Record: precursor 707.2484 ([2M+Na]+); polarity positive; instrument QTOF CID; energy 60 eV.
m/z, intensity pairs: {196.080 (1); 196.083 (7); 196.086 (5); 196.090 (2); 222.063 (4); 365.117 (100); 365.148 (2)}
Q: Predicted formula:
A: C18H16F2N4O
Q: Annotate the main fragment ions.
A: 222.063 C11H9N3NaO+
Q: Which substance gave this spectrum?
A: 1-[(3,4-difluorophenyl)methyl]-3-(5-methyl-1-phenyl-1H-pyrazol-3-yl)urea
Q: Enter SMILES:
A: Cc1cc(NC(=O)NCc2ccc(F)c(F)c2)nn1-c1ccccc1
